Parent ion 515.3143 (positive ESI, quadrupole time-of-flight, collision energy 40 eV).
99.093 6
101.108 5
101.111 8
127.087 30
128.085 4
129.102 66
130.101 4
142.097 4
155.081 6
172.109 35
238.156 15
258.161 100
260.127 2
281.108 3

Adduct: [2M+H]+
Formula: C12H20FN3O2
Precursor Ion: C24H41F2N6O4+
Smiles: CCN1CCN(C(=O)NC2CC(C)(F)C2)CC1=O
Name: 4-ethyl-N-(3-fluoro-3-methylcyclobutyl)-3-oxopiperazine-1-carboxamide
